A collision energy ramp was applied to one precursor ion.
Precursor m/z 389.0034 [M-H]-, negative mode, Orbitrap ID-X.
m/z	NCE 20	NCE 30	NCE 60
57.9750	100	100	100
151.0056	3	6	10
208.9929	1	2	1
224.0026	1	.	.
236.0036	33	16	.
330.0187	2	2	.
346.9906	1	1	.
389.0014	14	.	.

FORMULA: C17H12Cl2N4OS
NAME: 1,7-bis(4-chlorophenyl)-2-thioxo-1,2,3,7-tetrahydro[1,2,4]triazolo[1,5-a]pyrazin-6(5H)-one
SMILES: O=C1CN2NC(=S)N(c3ccc(Cl)cc3)C2=CN1c1ccc(Cl)cc1
